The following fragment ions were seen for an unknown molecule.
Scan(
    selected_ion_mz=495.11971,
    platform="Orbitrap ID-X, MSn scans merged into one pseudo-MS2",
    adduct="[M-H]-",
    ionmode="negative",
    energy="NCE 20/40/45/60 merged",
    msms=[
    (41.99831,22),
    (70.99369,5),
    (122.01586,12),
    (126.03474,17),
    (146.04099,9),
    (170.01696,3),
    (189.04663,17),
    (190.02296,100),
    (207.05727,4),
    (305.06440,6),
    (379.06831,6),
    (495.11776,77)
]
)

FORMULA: C24H16F4N6O2
SMILES: Cc1c(NC(=O)c2cc(C(N)=O)nc3cc(F)ccc23)c(C(F)(F)F)nn1Cc1ccc(C#N)cc1
